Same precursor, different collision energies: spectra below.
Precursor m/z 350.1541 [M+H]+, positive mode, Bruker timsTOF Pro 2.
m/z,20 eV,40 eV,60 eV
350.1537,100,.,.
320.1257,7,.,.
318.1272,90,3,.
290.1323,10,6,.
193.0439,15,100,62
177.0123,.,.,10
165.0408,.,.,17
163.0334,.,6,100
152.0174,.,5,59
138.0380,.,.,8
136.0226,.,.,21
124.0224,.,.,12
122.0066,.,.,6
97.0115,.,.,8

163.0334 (C8H7N2S+) becomes the base peak at high energy, while 350.1537 (C17H24N3O3S+) holds that role at low energy.
1. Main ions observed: 318.1272 C16H20N3O2S+; 290.1323 C15H20N3OS+; 193.0439 C9H9N2OS+; 163.0334 C8H7N2S+
2. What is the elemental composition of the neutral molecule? C17H23N3O3S
3. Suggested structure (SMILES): COCc1nc(OC)c2c(C)c(C(=O)N3CCCCCC3)sc2n1
